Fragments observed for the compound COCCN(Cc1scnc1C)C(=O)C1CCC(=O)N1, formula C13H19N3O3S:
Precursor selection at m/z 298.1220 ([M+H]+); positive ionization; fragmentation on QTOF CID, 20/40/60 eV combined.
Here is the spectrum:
Large (30-100%): 112.0218
Medium (5-30%): 85.0104; 88.0753; 114.0174; 167.0817; 199.1077; 298.1225
Small (0-5%): 84.0437; 187.1075
